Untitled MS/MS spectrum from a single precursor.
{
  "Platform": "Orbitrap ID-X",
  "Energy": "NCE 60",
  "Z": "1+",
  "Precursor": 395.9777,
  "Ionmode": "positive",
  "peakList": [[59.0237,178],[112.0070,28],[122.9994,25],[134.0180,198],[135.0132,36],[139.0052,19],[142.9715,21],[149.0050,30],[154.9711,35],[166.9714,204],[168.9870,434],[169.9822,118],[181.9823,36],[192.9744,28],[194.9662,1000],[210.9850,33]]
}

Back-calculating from [M+H]+, 395.9777 - 1.0073 yields a neutral mass of 394.9704 Da.
Note: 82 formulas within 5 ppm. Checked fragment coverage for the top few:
C11H5ClF3N5O4S +0.3 ppm, 100%
C17H6ClN5OS2 +0.5 ppm, 100%
C10H5F3N5O5PS +0.8 ppm, 100%
C16H11Cl2N3OS2 -4.1 ppm, 100%
On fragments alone C16H11Cl2N3OS2 and C17H6ClN5OS2 are a draw. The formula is C16H11Cl2N3OS2 (-4.1 ppm, RDBE 12).
Top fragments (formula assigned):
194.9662 C9H4ClOS+, loss of C7H8ClN3S
169.9822 C7H5ClNS+, loss of C9H7ClN2OS
168.9870 C8H6ClS+, loss of C8H6ClN3OS
166.9714 C8H4ClS+, loss of C8H8ClN3OS
135.0132 C7H5NS+, loss of C9H7Cl2N2OS
134.0180 C8H6S+, loss of C8H6Cl2N3OS
59.0237 CH3N2O+, loss of C15H9Cl2NS2
Structural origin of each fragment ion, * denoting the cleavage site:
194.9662 *C(=O)c1sc2ccccc2c1Cl
169.9822 *C(=S)Nc1ccc(Cl)cc1
168.9870 *c1sc2ccccc2c1Cl
166.9714 *c1sc2ccccc2c1Cl
Compound: O=C(NNC(=S)Nc1ccc(Cl)cc1)c1sc2ccccc2c1Cl; Formula: C16H11Cl2N3OS2
